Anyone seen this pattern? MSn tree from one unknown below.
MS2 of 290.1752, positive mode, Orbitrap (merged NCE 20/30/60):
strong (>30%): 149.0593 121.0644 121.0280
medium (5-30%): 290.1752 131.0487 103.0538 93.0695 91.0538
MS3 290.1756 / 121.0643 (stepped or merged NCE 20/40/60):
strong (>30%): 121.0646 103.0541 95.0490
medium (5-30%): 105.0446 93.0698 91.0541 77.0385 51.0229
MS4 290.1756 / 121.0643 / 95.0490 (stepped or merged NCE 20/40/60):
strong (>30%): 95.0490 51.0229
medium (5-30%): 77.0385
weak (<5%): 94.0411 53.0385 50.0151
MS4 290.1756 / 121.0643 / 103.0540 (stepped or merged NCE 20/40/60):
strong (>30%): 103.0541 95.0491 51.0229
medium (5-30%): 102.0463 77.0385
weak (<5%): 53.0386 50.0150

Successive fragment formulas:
C17H24NO3+, minus C9H15NO2 gives C8H9O+, minus C2H2 gives C6H7O+
C17H24NO3+, minus C9H15NO2 gives C8H9O+, minus H2O gives C8H7+
Precursor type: [M+H]+. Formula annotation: C17H23NO3. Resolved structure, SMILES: c1(OCC)ccccc1C(=O)N1CCOC2CCCCC21.
